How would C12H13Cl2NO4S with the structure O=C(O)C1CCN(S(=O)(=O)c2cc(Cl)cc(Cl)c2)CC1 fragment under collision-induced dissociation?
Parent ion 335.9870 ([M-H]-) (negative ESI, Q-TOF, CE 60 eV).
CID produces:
144.9619,1000|159.9719,476|208.9251,195|63.9620,163|64.9695,159|77.9659,112|223.9385,95|160.0105,45|192.9256,42|124.0048,40|91.9798,35|89.0024,35|124.9758,27
